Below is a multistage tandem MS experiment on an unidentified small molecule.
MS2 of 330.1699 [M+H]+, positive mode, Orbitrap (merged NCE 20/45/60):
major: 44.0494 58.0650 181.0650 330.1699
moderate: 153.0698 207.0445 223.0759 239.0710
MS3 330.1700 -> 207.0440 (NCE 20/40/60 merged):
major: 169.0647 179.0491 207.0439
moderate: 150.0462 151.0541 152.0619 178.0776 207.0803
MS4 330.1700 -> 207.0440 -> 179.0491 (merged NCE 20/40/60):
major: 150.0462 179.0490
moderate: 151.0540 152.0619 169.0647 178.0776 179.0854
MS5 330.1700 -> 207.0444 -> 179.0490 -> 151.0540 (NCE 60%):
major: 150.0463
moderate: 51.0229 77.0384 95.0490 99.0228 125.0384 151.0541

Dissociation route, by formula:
C19H24NO4+ -(C5H17NO2)-> C14H7O2+ -(CO)-> C13H7O+ -(CO)-> C12H7+
{"formula": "C19H23NO4", "smiles": "COC1=CC2C3Cc4ccc(OC)c(O)c4C2(CCN3C)CC1=O", "name": "Sinomenine", "main_family": "Menispermaceae"}
